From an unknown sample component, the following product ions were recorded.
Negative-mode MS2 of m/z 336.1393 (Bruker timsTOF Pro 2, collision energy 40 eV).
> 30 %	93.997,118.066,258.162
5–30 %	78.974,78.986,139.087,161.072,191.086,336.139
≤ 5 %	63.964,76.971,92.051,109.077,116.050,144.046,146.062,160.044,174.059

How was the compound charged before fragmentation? [M-H]-. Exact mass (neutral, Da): 337.1460. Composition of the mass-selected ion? C16H22N3O3S-. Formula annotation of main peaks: 258.162 C15H20N3O-; 191.086 C7H15N2O2S-; 161.072 C9H9N2O-; 139.087 C7H11N2O-; 118.066 C8H8N-; 93.997 CH4NO2S-; 78.986 CH3O2S-; 78.974 HNO2S-. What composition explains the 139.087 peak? C7H11N2O-. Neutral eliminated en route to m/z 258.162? CH2O2S. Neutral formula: C16H23N3O3S. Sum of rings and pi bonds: 7. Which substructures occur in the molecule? amide, sulfonamide, pyridine. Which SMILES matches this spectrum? CS(=O)(=O)NC1CCCC1CNC(=O)C1CC1c1cccnc1. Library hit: (1R,2R)-N-[(2-methanesulfonamidocyclopentyl)methyl]-2-(pyridin-3-yl)cyclopropane-1-carboxamide.
